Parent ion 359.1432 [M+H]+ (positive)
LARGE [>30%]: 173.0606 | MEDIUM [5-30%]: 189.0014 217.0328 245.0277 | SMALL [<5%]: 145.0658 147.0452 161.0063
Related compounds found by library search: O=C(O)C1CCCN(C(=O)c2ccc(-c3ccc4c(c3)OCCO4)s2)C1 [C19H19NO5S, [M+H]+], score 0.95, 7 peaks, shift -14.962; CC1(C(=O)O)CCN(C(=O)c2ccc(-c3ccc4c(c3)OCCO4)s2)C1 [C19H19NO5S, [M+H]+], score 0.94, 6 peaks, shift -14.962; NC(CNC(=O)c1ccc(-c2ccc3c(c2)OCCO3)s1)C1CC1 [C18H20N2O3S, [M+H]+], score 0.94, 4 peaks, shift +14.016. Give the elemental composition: C19H22N2O3S. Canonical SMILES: CN1CCCN(C(=O)c2ccc(-c3ccc4c(c3)OCCO4)s2)CC1. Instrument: Bruker timsTOF Pro 2. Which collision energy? 60 eV. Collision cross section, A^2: 191.8.
